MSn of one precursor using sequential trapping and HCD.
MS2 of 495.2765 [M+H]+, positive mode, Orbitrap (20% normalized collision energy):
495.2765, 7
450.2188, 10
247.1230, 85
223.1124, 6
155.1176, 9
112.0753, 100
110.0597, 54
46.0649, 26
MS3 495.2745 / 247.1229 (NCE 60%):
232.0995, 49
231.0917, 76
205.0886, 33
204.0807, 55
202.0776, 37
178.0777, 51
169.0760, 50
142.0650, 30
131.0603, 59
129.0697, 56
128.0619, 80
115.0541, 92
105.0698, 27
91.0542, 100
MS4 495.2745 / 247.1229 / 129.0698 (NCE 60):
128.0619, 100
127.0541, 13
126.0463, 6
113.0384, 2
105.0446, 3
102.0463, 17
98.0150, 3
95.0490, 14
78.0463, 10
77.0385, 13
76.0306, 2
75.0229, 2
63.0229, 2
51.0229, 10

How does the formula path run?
C31H35N4O2+, minus C14H20N2O2 gives C17H15N2+, minus C7H6N2 gives C10H9+
Formula	C31H34N4O2
Smiles	c1cccc(C(CC)=C(c2ccc(OCCNCC=CC(=O)N(C)C)cc2)c2ccc3[nH]ncc3c2)c1
